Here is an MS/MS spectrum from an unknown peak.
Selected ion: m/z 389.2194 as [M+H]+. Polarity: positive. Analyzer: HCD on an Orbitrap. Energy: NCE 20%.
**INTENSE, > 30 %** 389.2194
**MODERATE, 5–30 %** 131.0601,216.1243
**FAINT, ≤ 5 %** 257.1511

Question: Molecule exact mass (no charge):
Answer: 388.2124
Question: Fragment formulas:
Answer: 216.1243 C11H14N5+; 131.0601 C8H7N2+
Question: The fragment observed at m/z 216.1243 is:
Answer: C11H14N5+
Question: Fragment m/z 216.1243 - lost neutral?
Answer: C10H11N3
Question: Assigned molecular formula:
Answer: C21H24N8
Question: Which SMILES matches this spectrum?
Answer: Cc1cc(C)n(-c2cc(N3CCN(Cc4cn5ccccc5n4)CC3)ncn2)n1
